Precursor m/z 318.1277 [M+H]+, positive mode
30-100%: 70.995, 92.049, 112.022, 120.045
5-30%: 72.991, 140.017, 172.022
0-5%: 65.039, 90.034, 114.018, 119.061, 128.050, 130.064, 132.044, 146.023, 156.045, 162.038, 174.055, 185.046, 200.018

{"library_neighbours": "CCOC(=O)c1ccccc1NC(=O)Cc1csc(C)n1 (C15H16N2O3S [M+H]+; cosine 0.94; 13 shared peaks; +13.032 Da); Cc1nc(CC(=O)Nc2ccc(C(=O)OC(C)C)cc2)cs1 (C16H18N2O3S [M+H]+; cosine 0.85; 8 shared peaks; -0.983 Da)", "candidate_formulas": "C16H19N3O2S (+2.0 ppm), C11H14F3N7O (-2.4 ppm), C13H18ClF2N5 (-4.6 ppm), C9H24N3O5PS (+9.4 ppm); 48 CHNOPSFCl formulas within 10 ppm", "formula": "C16H19N3O2S", "fragments": "146.023 C8H4NO2+; 140.017 C6H6NOS+; 128.050 C9H6N+; 120.045 C7H6NO+; 112.022 C5H6NS+; 92.049 C6H6N+; 90.034 C6H4N+", "smiles": "CCCNC(=O)c1ccccc1NC(=O)Cc1csc(C)n1", "instrument": "Bruker timsTOF Pro 2", "collision_energy": "60 eV", "ccs": "178.4"}
